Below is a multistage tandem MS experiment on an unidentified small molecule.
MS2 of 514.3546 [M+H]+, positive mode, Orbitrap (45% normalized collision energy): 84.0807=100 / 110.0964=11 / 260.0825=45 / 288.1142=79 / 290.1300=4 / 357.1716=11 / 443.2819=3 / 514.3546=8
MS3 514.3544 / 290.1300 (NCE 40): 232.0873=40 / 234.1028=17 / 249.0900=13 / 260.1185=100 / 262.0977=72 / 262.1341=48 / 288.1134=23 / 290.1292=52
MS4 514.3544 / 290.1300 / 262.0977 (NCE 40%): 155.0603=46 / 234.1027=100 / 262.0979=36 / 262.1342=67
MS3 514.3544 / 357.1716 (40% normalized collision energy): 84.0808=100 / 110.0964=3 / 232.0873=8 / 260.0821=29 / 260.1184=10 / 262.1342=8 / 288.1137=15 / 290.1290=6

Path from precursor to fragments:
C32H44N5O+, minus C14H28N2 gives C18H16N3O+, minus C2H4 gives C16H12N3O+
C32H44N5O+, minus C10H23N gives C22H21N4O+
Molecular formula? C32H43N5O. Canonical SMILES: CC(C)CCN(CCC(C)C)C(=O)c1ccc2nc(-c3ccc(C#N)cc3)c(CCCN3CCCC3)n2c1.
